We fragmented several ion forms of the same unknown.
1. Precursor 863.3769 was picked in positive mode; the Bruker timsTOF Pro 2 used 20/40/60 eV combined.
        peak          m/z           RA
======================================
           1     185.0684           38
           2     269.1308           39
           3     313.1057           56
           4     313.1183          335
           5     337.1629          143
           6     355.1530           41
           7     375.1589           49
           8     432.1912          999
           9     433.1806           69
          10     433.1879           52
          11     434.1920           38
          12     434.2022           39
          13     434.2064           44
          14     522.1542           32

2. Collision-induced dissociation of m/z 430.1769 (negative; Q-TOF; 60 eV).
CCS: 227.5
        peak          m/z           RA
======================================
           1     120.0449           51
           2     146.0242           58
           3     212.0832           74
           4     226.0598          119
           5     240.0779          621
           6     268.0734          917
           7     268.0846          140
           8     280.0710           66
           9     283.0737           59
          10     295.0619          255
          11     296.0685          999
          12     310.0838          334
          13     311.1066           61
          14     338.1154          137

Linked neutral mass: 431.1848 from 863.3769 as [2M+H]+; 431.1842 from 430.1769 as [M-H]-
Question: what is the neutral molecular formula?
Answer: C25H25N3O4
Question: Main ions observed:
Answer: from the [2M+H]+ precursor, 432.1912 C25H26N3O4+, 313.1183 C17H17N2O4+
Question: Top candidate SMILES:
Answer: COc1cc(C=Cc2nc3c(c(=O)[nH]2)CN(Cc2ccccc2)CC3)cc2c1OCCO2
